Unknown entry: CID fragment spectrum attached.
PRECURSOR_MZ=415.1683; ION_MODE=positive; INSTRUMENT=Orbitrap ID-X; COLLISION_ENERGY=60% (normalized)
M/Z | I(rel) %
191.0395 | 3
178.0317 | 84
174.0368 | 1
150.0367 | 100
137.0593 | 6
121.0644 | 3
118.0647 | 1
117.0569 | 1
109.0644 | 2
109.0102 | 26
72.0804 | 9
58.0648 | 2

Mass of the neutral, [M+H]+ basis: 415.1683 - 1.0073 = 414.1610 Da
83 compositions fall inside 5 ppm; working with C22H26N2O4S (-0.7 ppm; RDBE 11).
Fragment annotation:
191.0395 C10H9NOS+, loss of C12H18NO3
178.0317 C9H8NOS+, loss of C13H19NO3
150.0367 C8H8NS+, loss of C14H19NO4
121.0644 C8H9O+, loss of C14H18N2O3S
109.0102 C6H5S+, loss of C16H22N2O4
72.0804 C4H10N+, loss of C18H17NO4S
Substructure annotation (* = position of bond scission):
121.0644 *C(*)c1ccc(OC)cc1
109.0102 *Sc1ccccc1*
72.0804 *CCN(C)C
Conclusion: diltiazem, C22H26N2O4S, COc1ccc(C2Sc3ccccc3N(CCN(C)C)C(=O)C2OC(C)=O)cc1.
Predicted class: Organoheterocyclic compounds / Benzothiazepines
